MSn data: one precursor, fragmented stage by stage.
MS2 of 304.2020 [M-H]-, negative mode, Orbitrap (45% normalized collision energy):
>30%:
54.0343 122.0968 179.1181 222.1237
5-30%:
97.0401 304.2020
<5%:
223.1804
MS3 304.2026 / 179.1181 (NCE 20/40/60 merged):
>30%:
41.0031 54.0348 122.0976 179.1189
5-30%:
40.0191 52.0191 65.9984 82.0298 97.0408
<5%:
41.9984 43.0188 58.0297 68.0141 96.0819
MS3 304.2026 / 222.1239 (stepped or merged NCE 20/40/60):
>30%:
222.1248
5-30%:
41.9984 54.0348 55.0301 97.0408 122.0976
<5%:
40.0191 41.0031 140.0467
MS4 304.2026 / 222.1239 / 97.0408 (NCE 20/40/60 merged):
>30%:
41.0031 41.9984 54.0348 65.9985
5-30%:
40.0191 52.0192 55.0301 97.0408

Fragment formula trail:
C17H26N3O2-, minus C7H11NO gives C10H15N2O-
C17H26N3O2-, minus C6H10 gives C11H16N3O2-
- Molecular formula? C17H27N3O2
- Suggested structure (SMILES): CNc1cc(=O)n(C2CCCCC2)c(=O)n1C1CCCCC1
